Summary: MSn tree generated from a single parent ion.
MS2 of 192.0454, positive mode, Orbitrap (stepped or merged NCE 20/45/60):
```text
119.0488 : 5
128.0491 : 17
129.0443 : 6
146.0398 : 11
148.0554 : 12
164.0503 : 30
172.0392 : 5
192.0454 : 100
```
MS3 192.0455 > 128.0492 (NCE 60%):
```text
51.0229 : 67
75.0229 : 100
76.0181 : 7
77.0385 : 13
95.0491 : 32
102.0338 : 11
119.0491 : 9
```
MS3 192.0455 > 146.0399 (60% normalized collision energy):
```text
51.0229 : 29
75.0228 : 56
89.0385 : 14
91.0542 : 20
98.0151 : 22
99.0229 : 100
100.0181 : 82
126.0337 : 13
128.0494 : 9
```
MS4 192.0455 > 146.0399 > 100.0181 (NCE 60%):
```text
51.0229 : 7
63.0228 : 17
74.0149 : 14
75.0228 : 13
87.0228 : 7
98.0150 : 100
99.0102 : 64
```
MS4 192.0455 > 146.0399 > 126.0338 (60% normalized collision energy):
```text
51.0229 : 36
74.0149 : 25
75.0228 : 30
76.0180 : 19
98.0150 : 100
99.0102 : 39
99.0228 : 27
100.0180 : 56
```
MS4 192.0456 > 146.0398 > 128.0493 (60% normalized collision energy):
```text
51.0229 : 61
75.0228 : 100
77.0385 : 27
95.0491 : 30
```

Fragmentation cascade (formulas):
C10H7FNO2+ -(CHFO2)-> C9H6N+
C10H7FNO2+ -(CH2O2)-> C9H5FN+ -(C2H3F)-> C7H2N+
C10H7FNO2+ -(CH2O2)-> C9H5FN+ -(FH)-> C9H4N+
Question: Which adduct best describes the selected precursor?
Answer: [M+H]+
Question: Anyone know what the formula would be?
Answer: C10H6FNO2
Question: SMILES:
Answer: O=C(O)c1cnc2c(F)cccc2c1
